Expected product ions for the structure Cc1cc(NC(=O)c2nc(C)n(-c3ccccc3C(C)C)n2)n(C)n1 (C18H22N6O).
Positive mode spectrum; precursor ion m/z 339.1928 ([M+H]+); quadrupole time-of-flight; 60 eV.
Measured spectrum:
69.0444 9
83.0237 4
91.0544 14 C7H7+
95.0611 5 C5H7N2+
110.0715 16 C5H8N3+
117.0575 3
118.0652 3
119.0607 4
123.0429 4
138.0666 100 C6H8N3O+
172.0876 13
186.1031 3 C11H12N3+
202.1342 4 C12H16N3+
